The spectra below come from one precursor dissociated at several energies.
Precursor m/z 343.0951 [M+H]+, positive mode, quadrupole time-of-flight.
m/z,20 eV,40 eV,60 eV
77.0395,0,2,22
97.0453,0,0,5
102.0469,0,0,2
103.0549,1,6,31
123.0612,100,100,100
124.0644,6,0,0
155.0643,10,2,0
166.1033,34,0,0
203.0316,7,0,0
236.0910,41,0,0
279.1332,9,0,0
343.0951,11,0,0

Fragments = 155.0643 C7H11N2S+; 123.0612 C8H8F+
Formula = C15H19FN2O2S2
Smiles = Cc1ccc(CS(=O)(=O)N(C)CCc2ncc(C)s2)c(F)c1
